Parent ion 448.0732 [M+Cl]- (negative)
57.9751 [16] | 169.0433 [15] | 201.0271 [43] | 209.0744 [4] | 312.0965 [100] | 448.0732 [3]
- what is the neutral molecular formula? C18H18F3N3O3S
- SMILES: CC(C)c1cc(=O)n2c(n1)SCC2CC(=O)Nc1ccc(OC(F)(F)F)cc1
- Which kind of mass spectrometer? Orbitrap ID-X
- Energy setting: stepped or merged NCE 15/20/60
